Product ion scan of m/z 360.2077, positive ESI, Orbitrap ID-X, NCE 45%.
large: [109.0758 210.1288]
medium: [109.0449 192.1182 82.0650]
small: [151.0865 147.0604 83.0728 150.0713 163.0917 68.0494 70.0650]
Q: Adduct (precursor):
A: [M+H]+
Q: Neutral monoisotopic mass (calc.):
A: 359.2009
Q: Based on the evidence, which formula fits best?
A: C20H26FN3O2
Q: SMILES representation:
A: Cc1n[nH]c(C)c1CCC(=O)N1CCC(CO)(Cc2ccc(F)cc2)C1
